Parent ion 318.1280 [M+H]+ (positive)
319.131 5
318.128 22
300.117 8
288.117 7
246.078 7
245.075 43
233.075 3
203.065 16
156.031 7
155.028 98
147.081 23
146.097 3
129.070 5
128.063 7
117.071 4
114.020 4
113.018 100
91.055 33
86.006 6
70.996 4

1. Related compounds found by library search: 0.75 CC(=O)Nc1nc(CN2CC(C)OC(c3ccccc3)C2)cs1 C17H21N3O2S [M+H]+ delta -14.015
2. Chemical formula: C16H19N3O2S
3. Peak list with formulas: 245.075 C13H13N2OS+, 155.028 C6H7N2OS+, 113.018 C4H5N2S+
4. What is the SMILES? CC(=O)Nc1nc(CNC2CCOC2c2ccccc2)cs1
5. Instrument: Bruker timsTOF Pro 2
6. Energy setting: stepped 20/40/60 eV
7. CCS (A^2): 174.5
